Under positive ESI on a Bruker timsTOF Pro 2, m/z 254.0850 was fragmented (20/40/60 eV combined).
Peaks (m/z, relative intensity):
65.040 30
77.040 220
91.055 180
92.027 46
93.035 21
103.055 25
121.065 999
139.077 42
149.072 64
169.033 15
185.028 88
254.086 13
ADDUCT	[M+H-NH3]+
FORMULA	C12H18N2O3S
SMILES	c1cc(OCC)cc(S(=O)(=O)NC2CC(N)C2)c1
